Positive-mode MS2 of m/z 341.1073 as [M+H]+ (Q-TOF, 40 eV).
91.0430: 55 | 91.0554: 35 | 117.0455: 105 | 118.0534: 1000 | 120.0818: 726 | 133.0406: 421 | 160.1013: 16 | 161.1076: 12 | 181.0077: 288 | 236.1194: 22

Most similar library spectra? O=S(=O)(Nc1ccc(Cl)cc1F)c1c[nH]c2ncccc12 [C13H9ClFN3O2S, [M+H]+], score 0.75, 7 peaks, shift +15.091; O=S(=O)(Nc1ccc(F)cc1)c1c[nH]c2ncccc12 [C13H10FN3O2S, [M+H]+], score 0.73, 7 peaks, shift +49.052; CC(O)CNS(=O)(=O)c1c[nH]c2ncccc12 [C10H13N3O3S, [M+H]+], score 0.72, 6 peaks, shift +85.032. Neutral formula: C17H16N4O2S. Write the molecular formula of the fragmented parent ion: C17H17N4O2S+. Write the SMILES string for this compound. Cc1cccc(N(CCC#N)S(=O)(=O)c2c[nH]c3ncccc23)c1. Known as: N-(2-cyanoethyl)-N-(3-methylphenyl)-1H-pyrrolo[2,3-b]pyridine-3-sulfonamide.
